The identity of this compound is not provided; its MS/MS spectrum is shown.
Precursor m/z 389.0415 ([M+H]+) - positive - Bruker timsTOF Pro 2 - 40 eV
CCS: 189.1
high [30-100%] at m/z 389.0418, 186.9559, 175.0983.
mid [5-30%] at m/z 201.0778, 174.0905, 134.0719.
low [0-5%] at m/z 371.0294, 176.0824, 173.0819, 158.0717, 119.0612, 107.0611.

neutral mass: 388.0335
precursor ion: C17H15BrFN4O+
formula: C17H14BrFN4O
rdbe: 12
name: 2-(2-bromo-5-fluorophenyl)-N-[3-(5-methyl-1H-1,2,4-triazol-3-yl)phenyl]acetamide
smiles: Cc1nc(-c2cccc(NC(=O)Cc3cc(F)ccc3Br)c2)n[nH]1
